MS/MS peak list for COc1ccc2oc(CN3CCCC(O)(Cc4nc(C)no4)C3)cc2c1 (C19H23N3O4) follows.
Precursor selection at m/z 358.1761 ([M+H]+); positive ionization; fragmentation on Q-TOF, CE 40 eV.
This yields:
118.042, 0.05
146.037, 0.05
161.061, 1.00 C10H9O2+
